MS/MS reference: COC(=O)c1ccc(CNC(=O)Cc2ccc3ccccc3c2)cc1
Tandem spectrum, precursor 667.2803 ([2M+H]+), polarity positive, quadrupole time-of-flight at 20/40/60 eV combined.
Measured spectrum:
strong (>30%): 149.0605 334.1445
medium (5-30%): 141.0699 302.1184
weak (<5%): 121.0659 166.0870
